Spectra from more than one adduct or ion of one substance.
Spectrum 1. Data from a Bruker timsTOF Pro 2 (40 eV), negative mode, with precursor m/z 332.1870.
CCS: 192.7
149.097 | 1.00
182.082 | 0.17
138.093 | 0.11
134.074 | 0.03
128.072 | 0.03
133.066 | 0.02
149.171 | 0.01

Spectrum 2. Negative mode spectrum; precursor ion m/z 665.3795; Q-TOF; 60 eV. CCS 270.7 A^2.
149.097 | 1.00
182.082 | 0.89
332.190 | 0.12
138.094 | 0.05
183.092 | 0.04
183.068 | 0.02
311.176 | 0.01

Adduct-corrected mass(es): 333.1943 from 332.1870 as [M-H]-, 333.1934 from 665.3795 as [2M-H]-.
Which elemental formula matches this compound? C19H27NO4
Formula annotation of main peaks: from the [2M-H]- precursor, 182.082 C9H12NO3-; 149.097 C10H13O-; 138.094 C8H12NO-
Molecular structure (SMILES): CC(C)(C)c1ccc(OCCC(=O)N2CCC(C(=O)O)CC2)cc1
